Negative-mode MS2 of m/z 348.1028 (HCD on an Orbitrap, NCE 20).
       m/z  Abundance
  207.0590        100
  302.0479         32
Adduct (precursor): [M-H]-
How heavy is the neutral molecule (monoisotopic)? 349.1096
Formula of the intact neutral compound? C16H19N3O4S
Fragment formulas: 302.0479 C15H12NO4S-, 207.0590 C10H11N2OS-
